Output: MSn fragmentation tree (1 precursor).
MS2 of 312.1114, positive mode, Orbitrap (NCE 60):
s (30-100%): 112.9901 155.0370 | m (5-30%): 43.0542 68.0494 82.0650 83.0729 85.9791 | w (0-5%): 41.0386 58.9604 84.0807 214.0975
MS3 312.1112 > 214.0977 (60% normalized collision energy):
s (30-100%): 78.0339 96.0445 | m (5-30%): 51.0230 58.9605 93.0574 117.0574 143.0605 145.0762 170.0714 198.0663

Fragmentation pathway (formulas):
C14H19ClN3O3+ -(C2H7ClO2)-> C12H12N3O+
- Ion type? [M+H]+
- Candidate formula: C14H18ClN3O3
- Structure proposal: CC(C)c1ncc(Cl)c(C(=O)N2CCC(C)(C(=O)O)C2)n1
